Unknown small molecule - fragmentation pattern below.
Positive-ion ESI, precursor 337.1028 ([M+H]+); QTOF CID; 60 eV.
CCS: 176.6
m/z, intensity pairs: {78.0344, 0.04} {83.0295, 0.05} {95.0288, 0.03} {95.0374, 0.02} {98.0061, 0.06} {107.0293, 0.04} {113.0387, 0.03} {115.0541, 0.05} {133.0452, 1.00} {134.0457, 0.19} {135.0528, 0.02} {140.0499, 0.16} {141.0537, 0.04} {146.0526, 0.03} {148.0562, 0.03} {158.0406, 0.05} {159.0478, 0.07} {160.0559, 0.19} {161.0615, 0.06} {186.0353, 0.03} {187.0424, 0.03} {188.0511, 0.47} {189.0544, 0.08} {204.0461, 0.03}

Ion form [M+H]+; neutral M computed as 337.1028 - 1.0073 = 336.0955.
Formula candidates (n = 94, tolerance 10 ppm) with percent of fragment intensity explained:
C9H17FN8OS2 +1.3 ppm, 99%
C10H13N10O2P -1.6 ppm, 93%
C14H11F3N6O +2.6 ppm, 97%
C16H17FN2O3S +3.4 ppm, 100%
Fragment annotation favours C16H17FN2O3S, with a +3.4 ppm error and RDBE of 9.
Observed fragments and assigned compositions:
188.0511 C11H7FNO+, loss of C5H11NO2S
160.0559 C10H7FN+, loss of C6H11NO3S
158.0406 C10H5FN+, loss of C6H13NO3S
140.0499 C10H6N+, loss of C6H12FNO3S
98.0061 C4H4NS+, loss of C12H14FNO3
95.0288 C6H4F+, loss of C10H14N2O3S
83.0295 C5H4F+, loss of C11H14N2O3S
78.0344 C5H4N+, loss of C11H14FNO3S
Conclusion: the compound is CN(CC1CC1)S(=O)(=O)c1cccnc1Oc1ccc(F)cc1, formula C16H17FN2O3S.
